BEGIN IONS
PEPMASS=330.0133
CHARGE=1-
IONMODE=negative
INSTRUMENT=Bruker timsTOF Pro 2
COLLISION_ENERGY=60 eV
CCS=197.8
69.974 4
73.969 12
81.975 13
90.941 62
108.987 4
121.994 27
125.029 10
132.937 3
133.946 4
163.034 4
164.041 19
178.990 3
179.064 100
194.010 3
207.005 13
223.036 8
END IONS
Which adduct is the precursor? [M-H]-. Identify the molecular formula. C12H14ClN3O2S2. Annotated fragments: 164.041 C8H8N2S-; 163.034 C8H7N2S-; 133.946 C3HClNOS-; 125.029 C6H7NS-; 121.994 C5H2N2S-; 108.987 C4HN2S-; 81.975 C3NS-; 69.974 C2NS-. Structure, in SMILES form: CC(C)(C)c1csc(CNC(=O)c2snc(O)c2Cl)n1. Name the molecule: N-[(4-tert-butyl-1,3-thiazol-2-yl)methyl]-4-chloro-3-hydroxy-1,2-thiazole-5-carboxamide.
